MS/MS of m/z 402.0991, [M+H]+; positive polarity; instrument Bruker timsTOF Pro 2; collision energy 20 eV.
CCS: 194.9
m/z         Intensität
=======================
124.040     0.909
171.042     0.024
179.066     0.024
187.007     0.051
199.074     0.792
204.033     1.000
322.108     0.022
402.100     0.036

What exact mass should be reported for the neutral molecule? 401.0909
PRECURSOR_FORMULA: C18H19F3NO4S+
Annotate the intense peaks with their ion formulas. 204.033 C7H10NO4S+, 199.074 C11H10F3+, 187.007 C7H7O4S+, 124.040 C6H6NO2+
Suggest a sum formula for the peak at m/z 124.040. C6H6NO2+
Single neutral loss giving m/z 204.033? C11H9F3
Which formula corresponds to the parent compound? C18H18F3NO4S
What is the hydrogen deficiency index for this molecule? 9
Identify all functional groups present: amide, sulfone, benzene ring, furan, trifluoromethyl
Chemical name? 5-(methanesulfonylmethyl)-N-{1-[3-(trifluoromethyl)phenyl]cyclobutyl}furan-2-carboxamide
Suggested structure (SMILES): c1(C2(NC(=O)c3ccc(CS(C)(=O)=O)o3)CCC2)cccc(C(F)(F)F)c1
